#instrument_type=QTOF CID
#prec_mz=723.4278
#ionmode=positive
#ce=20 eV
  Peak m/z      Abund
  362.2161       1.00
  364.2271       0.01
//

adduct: [2M+H]+
formula: C16H26F3N5O
